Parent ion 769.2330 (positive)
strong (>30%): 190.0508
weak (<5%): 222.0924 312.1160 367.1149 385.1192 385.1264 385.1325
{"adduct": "[2M+H]+", "formula": "C20H17FN2O5", "smiles": "O=C(c1cccc2c1OC(C)C(=O)N2)N1CCc2c(F)ccc(C(=O)O)c2C1", "instrument": "Bruker timsTOF Pro 2", "collision_energy": "60 eV", "ccs": "260.8"}
